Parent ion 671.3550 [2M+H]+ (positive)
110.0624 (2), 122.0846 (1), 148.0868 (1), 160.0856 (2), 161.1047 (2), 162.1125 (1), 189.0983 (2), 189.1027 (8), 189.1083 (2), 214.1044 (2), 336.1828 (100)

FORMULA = C19H21N5O
SMILES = Cc1cc(C)c(C#N)c(NCC2CC(=O)N(C)C2c2ccncc2)n1
NAME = 4,6-dimethyl-2-({[(2R,3S)-1-methyl-5-oxo-2-(pyridin-4-yl)pyrrolidin-3-yl]methyl}amino)pyridine-3-carbonitrile
INSTRUMENT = Bruker timsTOF Pro 2
COLLISION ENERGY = 20/40/60 eV combined
CCS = 267.4
